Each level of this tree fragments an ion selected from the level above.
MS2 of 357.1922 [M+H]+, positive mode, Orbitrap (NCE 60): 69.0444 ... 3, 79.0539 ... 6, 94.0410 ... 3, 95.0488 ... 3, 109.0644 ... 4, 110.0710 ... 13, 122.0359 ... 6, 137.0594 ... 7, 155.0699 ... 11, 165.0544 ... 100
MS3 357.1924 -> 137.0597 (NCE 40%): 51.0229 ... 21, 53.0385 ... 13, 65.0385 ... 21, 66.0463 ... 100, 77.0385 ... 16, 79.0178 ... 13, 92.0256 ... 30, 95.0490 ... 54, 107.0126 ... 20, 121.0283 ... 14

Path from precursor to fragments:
C19H25N4O3+ -(C11H16N4O)-> C8H9O2+
- Which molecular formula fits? C19H24N4O3
- Structure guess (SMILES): COc1ccc(C(=O)N2CCC(Nc3ccnc(C)n3)CC2)cc1OC
